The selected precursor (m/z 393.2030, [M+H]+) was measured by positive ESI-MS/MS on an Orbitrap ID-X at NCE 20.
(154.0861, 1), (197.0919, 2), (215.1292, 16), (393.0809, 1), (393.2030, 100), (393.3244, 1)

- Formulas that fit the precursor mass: C21H24N6O2 (-0.9 ppm), C19H33ClO6 (-2.1 ppm), C18H33FN2O2S2 (-2.6 ppm); 47 CHNOPSFCl formulas within 5 ppm
- What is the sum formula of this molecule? C21H24N6O2
- Predicted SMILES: CC1Cc2c(C(=O)N3CCn4c(Cc5ccccc5)nnc4C3)n[nH]c2C(C)O1
